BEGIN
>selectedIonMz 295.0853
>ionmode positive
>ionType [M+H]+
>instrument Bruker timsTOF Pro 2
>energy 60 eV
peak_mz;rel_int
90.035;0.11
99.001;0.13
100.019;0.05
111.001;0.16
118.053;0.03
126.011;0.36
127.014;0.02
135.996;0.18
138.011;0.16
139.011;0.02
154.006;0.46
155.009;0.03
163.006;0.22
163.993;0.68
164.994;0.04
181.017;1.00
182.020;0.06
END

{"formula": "C14H15ClN2O3", "smiles": "O=c1c2ccc(Cl)cc2ncn1CC1(O)CCCOC1"}
